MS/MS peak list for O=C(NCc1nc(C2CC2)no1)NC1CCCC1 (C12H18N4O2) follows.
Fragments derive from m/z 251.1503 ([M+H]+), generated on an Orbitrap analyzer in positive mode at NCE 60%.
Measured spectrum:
41.0385 (941), 43.0290 (35), 54.0336 (147), 56.0493 (370), 68.0492 (70), 69.0696 (994), 83.0601 (248), 111.0550 (999)
